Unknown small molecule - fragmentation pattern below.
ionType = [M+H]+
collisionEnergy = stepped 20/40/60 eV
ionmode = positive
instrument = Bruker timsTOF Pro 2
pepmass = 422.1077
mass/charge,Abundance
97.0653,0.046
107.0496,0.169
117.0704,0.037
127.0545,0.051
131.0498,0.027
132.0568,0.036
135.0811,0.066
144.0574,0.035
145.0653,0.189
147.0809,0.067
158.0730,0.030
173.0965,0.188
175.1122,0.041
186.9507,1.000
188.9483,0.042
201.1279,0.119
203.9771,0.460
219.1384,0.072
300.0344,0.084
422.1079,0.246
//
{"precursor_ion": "C19H25BrN3O3+", "fragments": "203.9771 C5H7BrN3O+; 186.9507 C5H4BrN2O+; 173.0965 C12H13O+; 145.0653 C10H9O+; 107.0496 C7H7O+", "formula": "C19H24BrN3O3", "rdbe": "9", "smiles": "CCOc1ccc(C2(CNC(=O)c3nn(C)cc3Br)CCOCC2)cc1"}
